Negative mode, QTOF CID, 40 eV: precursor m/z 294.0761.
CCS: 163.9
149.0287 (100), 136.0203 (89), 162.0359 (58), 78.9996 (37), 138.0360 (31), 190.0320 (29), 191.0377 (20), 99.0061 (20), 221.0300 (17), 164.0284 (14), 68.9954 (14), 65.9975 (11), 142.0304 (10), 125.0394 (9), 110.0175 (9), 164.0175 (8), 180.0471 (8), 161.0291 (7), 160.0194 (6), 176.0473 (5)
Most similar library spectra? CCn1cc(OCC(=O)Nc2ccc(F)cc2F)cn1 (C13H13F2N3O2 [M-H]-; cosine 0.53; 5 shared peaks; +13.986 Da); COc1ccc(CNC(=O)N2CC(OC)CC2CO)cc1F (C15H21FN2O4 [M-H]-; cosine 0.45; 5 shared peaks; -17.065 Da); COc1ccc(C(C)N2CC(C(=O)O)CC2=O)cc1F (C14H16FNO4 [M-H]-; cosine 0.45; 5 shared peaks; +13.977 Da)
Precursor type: [M-H]-
Which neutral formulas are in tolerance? C12H13F4NO3 (+0.7 ppm), C10H10FN7O3 (+1.6 ppm), C10H18FN3O2S2 (+3.1 ppm), C15H12F3NO2 (+4.6 ppm); 42 CHNOPSFCl formulas within 10 ppm
Predicted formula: C12H13F4NO3
What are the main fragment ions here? 191.0377 C10H6FNO2-; 164.0284 C9H5FO2-; 162.0359 C9H5FNO-; 149.0287 C8H4FNO-; 138.0360 C7H5FNO-; 136.0203 C7H3FNO-; 99.0061 C2H2F3O-; 78.9996 C2HF2O-
Q: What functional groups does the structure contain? amide, methoxy, benzene ring, trifluoromethyl, aryl fluoride
Predicted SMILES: COc1ccc(CNC(=O)COCC(F)(F)F)cc1F
